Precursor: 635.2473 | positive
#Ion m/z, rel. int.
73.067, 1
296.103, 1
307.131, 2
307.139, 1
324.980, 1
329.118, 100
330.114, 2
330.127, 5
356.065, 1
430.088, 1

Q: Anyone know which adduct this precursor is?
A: [2M+Na]+
Q: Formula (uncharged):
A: C15H16F2N4O
Q: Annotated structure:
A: Cc1cc(C(=O)N2CCCC(n3ccnn3)C2)c(F)cc1F
Q: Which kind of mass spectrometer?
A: Bruker timsTOF Pro 2
Q: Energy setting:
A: stepped 20/40/60 eV
Q: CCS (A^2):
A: 234.8
